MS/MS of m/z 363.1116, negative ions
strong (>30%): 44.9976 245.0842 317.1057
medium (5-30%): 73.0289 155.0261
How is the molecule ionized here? [M+HCOO]-. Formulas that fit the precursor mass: C17H19ClN2O2 (-0.3 ppm), C14H22O6S (-1.0 ppm), C11H20F2O8 (+2.4 ppm), C12H22ClF3N2S (-3.3 ppm), C11H23FO7S (-4.6 ppm); 26 CHNOPSFCl formulas within 5 ppm. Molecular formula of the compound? C17H19ClN2O2. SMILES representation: Cc1cc(OC(C)C(=O)NCc2cccnc2)cc(C)c1Cl. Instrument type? Orbitrap ID-X. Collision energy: stepped or merged NCE 15/20/60.
